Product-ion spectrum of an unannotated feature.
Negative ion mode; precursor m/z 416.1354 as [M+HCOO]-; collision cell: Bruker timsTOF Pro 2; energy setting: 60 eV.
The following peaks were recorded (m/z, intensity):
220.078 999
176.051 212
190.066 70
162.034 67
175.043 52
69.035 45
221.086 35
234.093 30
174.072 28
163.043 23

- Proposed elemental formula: C18H23F2NO3S
- What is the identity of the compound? 4-(2,4-difluorophenyl)-N-[(4-hydroxythian-4-yl)methyl]oxane-4-carboxamide
- In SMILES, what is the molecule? O=C(NCC1(O)CCSCC1)C1(c2ccc(F)cc2F)CCOCC1
